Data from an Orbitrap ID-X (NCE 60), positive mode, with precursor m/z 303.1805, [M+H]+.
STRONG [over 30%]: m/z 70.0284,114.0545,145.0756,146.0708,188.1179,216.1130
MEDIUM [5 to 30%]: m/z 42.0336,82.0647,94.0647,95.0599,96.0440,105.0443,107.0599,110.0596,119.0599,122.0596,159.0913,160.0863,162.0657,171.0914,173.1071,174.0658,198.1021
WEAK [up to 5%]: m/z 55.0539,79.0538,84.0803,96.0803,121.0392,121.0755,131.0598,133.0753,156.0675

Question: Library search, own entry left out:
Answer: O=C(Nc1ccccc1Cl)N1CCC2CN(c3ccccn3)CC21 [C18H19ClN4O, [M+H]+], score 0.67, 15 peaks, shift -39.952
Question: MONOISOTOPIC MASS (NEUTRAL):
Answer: 302.1743
Question: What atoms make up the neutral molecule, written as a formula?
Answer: C16H22N4O2
Question: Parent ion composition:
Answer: C16H23N4O2+
Question: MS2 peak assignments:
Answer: 216.1130 C12H14N3O+; 188.1179 C11H14N3+; 146.0708 C8H8N3+; 114.0545 C5H8NO2+; 70.0284 C3H4NO+
Question: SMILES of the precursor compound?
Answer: C1CC2CN(c3ccccn3)CC2N1C(=O)N1CCOCC1
